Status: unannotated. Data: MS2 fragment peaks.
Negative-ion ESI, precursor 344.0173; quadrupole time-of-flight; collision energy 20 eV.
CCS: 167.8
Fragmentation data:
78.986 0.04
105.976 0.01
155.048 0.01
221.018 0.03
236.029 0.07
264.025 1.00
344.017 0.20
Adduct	[M-H]-
Formula	C15H11N3O3S2
Smiles	CS(=O)(=O)c1cc(-c2nc(-c3cccc4[nH]ccc34)no2)cs1
